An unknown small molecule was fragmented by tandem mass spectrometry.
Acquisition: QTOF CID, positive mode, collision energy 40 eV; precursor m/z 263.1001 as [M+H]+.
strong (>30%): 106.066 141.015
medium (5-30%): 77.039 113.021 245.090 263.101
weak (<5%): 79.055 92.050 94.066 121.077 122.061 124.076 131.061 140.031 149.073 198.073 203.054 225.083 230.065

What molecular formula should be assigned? C14H12F2N2O
Tentative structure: Cc1ccc(CNC(=O)c2ccc(F)cc2F)cn1
